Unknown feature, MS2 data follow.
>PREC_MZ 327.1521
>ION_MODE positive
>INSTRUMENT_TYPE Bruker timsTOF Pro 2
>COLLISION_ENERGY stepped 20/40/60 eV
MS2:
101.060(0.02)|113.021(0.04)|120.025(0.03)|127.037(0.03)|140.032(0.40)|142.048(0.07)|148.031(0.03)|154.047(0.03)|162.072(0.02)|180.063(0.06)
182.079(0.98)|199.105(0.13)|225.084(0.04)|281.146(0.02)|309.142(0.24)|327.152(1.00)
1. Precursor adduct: [M+H]+
2. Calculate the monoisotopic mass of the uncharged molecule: 326.1442
3. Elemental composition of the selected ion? C16H21F2N2O3+
4. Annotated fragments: 309.142 C16H19F2N2O2+, 199.105 C10H13F2N2+, 182.079 C10H10F2N+, 142.048 C7H6F2N+, 140.032 C7H4F2N+
5. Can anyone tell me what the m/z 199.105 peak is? C10H13F2N2+
6. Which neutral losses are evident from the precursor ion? H2O (water) to 309.142
7. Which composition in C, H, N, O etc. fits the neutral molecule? C16H20F2N2O3
8. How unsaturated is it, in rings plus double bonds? 7
9. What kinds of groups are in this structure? carboxylic acid; amide; aniline nitrogen; benzene ring; pyrrolidine; aryl fluoride
10. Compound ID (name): 3-{[1-(2,4-difluorophenyl)pyrrolidin-3-yl]carbamoyl}-2,2-dimethylpropanoic acid
11. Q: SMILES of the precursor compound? CC(C)(CC(=O)NC1CCN(c2ccc(F)cc2F)C1)C(=O)O
